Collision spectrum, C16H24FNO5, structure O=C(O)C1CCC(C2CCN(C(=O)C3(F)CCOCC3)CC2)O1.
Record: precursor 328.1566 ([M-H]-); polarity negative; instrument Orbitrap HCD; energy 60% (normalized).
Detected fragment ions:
tall (30-100%): m/z 41.9981 [CNO-] / 43.0185 [C2H3O-] / 72.9926 [C2HO3-] / 108.0452 [C6H6NO-] / 123.0810 [C8H11O-] / 126.0555 [C6H8NO2-]
medium (5-30%): m/z 41.0029 [C2HO-] / 98.0606 [C5H8NO-]
